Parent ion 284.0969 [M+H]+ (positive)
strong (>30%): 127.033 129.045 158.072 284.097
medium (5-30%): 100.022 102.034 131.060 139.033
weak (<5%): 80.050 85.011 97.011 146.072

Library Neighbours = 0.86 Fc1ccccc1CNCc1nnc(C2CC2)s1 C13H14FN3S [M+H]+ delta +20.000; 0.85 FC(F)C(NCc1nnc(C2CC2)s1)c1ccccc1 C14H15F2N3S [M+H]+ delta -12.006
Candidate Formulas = C15H19Cl2N (+0.6 ppm), C14H13N5S (+1.6 ppm), C11H20ClFNO2P (-2.8 ppm), C6H9F4N9 (-7.3 ppm), C16H11F2N3 (-8.8 ppm); 28 CHNOPSFCl formulas within 10 ppm
Formula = C14H13N5S
Fragments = 158.072 C9H8N3+, 129.045 C8H5N2+, 127.033 C5H7N2S+
Rdbe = 11
Smiles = Nc1nc2c(s1)CN(c1cnc3ccccc3n1)CC2
Name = 5-(quinoxalin-2-yl)-4H,5H,6H,7H-[1,3]thiazolo[5,4-c]pyridin-2-amine
Instrument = Bruker timsTOF Pro 2
Collision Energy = stepped 20/40/60 eV
Ccs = 169.9
